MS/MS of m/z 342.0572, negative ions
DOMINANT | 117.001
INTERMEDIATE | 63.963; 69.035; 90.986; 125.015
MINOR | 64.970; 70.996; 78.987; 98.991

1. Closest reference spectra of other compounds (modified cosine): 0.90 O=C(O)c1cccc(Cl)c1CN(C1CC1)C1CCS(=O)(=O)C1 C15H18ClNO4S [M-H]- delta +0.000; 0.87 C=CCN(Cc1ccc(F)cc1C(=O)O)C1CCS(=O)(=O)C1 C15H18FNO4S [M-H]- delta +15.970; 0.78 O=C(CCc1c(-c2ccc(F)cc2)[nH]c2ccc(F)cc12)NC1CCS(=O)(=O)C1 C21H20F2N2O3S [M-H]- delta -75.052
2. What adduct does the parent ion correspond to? [M-H]-
3. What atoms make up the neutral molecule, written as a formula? C15H18ClNO4S
4. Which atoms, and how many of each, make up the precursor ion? C15H17ClNO4S-
5. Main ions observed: 125.015 C7H6Cl-; 117.001 C4H5O2S-; 90.986 C2H3O2S-
6. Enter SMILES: C=CCN(Cc1c(Cl)cccc1C(=O)O)C1CCS(=O)(=O)C1
7. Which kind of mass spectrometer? Bruker timsTOF Pro 2
8. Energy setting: 40 eV
9. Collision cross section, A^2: 173.5
